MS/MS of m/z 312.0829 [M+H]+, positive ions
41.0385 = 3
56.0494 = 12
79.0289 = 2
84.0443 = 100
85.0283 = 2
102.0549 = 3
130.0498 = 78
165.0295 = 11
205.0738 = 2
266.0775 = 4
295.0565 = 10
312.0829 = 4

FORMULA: C12H13N3O7
SMILES: [N+](=O)([O-])c1ccc(NC(=O)CCC(N)C(=O)O)cc1C(=O)O
INSTRUMENT: Orbitrap ID-X
COLLISION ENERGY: merged NCE 20/30/60
